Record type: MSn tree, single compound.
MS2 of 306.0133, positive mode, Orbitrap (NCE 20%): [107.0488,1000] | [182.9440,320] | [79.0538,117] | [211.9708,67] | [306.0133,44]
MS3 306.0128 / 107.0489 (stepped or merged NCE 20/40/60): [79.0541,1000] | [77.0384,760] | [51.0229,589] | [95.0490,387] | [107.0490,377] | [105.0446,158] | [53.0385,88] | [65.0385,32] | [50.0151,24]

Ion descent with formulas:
C14H13BrNO2+, minus C7H6BrNO gives C7H7O+
1. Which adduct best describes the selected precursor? [M+H-H2O]+
2. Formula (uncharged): C14H14BrNO3
3. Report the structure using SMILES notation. O=C(NCCC(O)c1ccoc1)c1cccc(Br)c1
